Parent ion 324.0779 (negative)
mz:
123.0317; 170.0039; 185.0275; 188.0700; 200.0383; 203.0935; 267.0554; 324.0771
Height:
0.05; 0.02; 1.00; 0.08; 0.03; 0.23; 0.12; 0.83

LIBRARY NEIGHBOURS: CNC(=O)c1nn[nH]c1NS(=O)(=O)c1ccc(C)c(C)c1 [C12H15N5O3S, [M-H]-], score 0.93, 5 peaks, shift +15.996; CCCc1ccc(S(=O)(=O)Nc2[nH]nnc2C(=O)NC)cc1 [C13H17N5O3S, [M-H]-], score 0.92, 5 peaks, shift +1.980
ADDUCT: [M-H]-
NEUTRAL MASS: 325.0845
CANDIDATE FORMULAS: C9H16FN5O5S (-1.4 ppm), C12H15N5O4S (+2.2 ppm), C17H12FN3O3 (-3.4 ppm), C10H20ClF3NO3P (+9.3 ppm); 67 CHNOPSFCl formulas within 10 ppm
FORMULA: C12H15N5O4S
PRECURSOR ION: C12H14N5O4S-
FRAGMENTS: 267.0554 C10H11N4O3S-, 185.0275 C8H9O3S-, 123.0317 C4H3N4O-
GROUPS: amide, methoxy, sulfonamide, benzene ring
SMILES: CNC(=O)c1nn[nH]c1NS(=O)(=O)c1ccc(OC)c(C)c1
INSTRUMENT: Bruker timsTOF Pro 2
COLLISION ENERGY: 20 eV
CCS: 175.1
